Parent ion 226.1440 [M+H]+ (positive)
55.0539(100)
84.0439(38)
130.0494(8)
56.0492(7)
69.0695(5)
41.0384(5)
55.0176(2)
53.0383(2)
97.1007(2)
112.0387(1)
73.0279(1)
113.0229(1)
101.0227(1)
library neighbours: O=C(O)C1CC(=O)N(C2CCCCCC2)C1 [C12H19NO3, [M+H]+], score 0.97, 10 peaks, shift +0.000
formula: C12H19NO3
fragments: 130.0494 C5H8NO3+; 84.0439 C4H6NO+; 69.0695 C5H9+; 56.0492 C3H6N+; 55.0539 C4H7+
groups: carboxylic acid, lactam
smiles: CC1CCC(N2CC(C(=O)O)CC2=O)CC1
instrument: Orbitrap ID-X
collision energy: 60% (normalized)
